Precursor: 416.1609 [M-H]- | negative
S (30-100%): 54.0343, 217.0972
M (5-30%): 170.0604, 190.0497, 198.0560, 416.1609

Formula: C24H23N3O4
Precursor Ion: C24H22N3O4-
Groups: amide; methoxy; benzene ring; furan; pyrazole
Smiles: COc1ccc(OC)c(-c2cc(C(=O)NCc3ccc(-c4ccoc4)cc3)n(C)n2)c1
Instrument: Orbitrap ID-X
Collision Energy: NCE 30%
